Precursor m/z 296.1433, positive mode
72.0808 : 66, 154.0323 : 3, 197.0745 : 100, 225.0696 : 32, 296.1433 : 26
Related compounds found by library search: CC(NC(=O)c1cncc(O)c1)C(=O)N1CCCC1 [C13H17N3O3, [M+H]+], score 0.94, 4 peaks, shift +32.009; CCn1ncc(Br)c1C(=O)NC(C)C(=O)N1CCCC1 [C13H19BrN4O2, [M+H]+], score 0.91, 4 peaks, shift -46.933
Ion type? [M+H]+
What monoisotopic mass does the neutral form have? 295.1354
Formula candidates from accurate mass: C14H21N3O2S (+2.0 ppm), C13H23ClFNO3 (+3.3 ppm), C9H22ClN7S (+4.8 ppm); 13 CHNOPSFCl formulas within 5 ppm
Composition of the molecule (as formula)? C14H21N3O2S
Neutral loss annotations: C4H9N (pyrrolidine) to 225.0696
Present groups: amide, pyrrolidine, thiazole
Candidate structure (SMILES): CC(NC(=O)c1cnc(C(C)C)s1)C(=O)N1CCCC1
Common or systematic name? N-[(2S)-1-oxo-1-(pyrrolidin-1-yl)propan-2-yl]-2-(propan-2-yl)-1,3-thiazole-5-carboxamide
Instrument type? Orbitrap ID-X
Collision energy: NCE 20
